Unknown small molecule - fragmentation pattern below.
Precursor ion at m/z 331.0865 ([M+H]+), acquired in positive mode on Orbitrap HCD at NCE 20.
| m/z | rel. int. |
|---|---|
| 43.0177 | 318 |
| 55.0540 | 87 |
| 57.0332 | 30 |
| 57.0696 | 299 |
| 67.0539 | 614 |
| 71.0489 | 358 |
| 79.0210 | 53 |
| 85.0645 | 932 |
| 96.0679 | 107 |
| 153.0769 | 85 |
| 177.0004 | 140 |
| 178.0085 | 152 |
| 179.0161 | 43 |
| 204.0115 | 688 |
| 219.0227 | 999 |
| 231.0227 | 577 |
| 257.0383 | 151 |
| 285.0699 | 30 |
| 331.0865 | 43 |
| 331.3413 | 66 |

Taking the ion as [M+H]+, the neutral mass is 331.0865 - 1.0073 = 330.0792 Da.
Elemental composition C15H14N4O3S (+1.7 ppm, RDBE 11), picked from 42 formulas within 5 ppm.
Product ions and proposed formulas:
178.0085 C9H6O2S+, loss of C6H9N4O
177.0004 C9H5O2S+, loss of C6H10N4O
153.0769 C6H9N4O+, loss of C9H6O2S
85.0645 C5H9O+, loss of C10H6N4O2S
71.0489 C4H7O+, loss of C11H8N4O2S
67.0539 C5H7+, loss of C10H8N4O3S
57.0696 C4H9+, loss of C11H6N4O3S; butyl cation
55.0540 C4H7+, loss of C11H8N4O3S
43.0177 C2H3O+, loss of C13H12N4O2S
The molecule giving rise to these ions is O=c1cc(Sc2nnnn2CC2CCCO2)c2ccccc2o1 (C15H14N4O3S).
